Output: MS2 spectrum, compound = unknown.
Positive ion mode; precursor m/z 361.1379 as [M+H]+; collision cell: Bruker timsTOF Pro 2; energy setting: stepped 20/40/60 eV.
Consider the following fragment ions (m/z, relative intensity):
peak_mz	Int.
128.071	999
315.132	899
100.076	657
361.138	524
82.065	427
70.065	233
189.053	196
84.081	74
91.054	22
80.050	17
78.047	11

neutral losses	CH2O2 (formic acid (or H2O + CO)) to 315.132
formula	C16H19F3N2O4
smiles	O=C(CN1CCCC1C(=O)O)NCc1cccc(OCC(F)(F)F)c1
